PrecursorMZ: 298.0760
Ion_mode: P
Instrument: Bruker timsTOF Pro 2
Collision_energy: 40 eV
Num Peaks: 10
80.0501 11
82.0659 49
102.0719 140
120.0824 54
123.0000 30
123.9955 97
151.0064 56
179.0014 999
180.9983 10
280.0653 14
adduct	[M+H]+
precursor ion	C13H14ClFN3O2+
formula	C13H13ClFN3O2
name	[(2S,4S)-1-(5-chloro-1H-indazole-3-carbonyl)-4-fluoropyrrolidin-2-yl]methanol
smiles	O=C(c1n[nH]c2ccc(Cl)cc12)N1CC(F)CC1CO
